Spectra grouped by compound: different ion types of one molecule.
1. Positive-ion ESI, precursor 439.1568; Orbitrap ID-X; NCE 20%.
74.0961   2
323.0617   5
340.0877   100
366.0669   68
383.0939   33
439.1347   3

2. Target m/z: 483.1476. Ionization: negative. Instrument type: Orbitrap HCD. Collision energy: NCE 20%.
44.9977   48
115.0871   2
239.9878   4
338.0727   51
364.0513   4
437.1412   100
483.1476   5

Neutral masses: 438.1495 from 439.1568 as [M+H]+, 438.1494 from 483.1476 as [M+HCOO]-.
Q: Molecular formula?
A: C20H27ClN4O3S
Q: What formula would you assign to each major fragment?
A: from the [M+H]+ precursor, 383.0939 C16H20ClN4O3S+; 366.0669 C16H17ClN3O3S+; 340.0877 C15H19ClN3O2S+; 323.0617 C15H16ClN2O2S+
Q: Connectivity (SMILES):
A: CC1=C(c2ccc(Cl)cc2)S(=O)(=O)N=C1N1CCC(NC(=O)NC(C)(C)C)CC1
Q: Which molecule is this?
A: 1-{1-[5-(4-CHLOROPHENYL)-4-METHYL-1,1-DIOXIDO-3-ISOTHIAZOLYL]-4-PIPERIDINYL}-3-(2-METHYL-2-PROPANYL)UREA
